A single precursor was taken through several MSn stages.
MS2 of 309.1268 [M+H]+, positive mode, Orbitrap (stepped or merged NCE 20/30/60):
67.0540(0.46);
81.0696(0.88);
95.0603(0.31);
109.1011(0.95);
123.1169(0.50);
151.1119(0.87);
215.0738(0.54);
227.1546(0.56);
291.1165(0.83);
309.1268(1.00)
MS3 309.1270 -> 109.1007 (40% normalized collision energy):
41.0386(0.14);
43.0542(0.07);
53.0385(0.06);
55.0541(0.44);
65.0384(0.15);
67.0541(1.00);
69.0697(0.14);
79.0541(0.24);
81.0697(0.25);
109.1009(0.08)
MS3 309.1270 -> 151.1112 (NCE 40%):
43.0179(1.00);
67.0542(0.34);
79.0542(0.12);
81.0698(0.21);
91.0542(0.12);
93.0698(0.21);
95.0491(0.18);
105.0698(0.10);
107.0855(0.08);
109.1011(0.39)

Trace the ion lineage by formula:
C15H21N2O3S+ -(C7H8N2O3S)-> C8H13+
C15H21N2O3S+ -(C5H6N2O2S)-> C10H15O+
Formula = C15H20N2O3S
Smiles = CC1(C)C2CCC1(CS(=O)(=O)Nc1ccccn1)C(=O)C2
